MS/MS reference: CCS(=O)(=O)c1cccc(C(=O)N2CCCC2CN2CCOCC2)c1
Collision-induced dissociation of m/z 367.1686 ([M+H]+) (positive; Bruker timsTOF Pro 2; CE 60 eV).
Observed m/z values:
280.0998 (7), 252.0694 (12), 197.0276 (45), 187.1002 (100), 169.0327 (9), 168.9964 (22), 159.1050 (4), 141.0016 (23), 122.9907 (7), 113.0063 (5), 104.0267 (19), 76.0312 (4)
Collision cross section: 192.6
